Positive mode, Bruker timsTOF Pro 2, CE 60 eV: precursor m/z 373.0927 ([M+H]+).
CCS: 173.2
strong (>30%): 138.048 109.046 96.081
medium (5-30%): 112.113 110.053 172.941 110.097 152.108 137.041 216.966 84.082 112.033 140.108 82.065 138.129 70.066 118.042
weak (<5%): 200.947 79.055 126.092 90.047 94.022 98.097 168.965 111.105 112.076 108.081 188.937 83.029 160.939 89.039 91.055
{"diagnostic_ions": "109.046 = fluorobenzyl; 84.082 = tetrahydropyridinium (piperidine type)", "formula": "C16H22BrFN2O2", "rdbe": "6", "groups": "amide; primary amine; benzene ring; piperidine; aryl fluoride; aryl bromide", "smiles": "CC(Oc1ccc(F)cc1Br)C(=O)N1CCCC(C(C)N)C1"}
